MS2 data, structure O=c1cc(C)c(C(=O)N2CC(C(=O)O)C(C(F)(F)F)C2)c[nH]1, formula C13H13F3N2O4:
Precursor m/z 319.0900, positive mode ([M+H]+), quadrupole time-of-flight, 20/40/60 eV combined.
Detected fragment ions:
LARGE (30-100%): 108.045, 136.040, 319.091
MEDIUM (5-30%): 80.051, 138.055
SMALL (0-5%): 166.048
CCS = 169.1
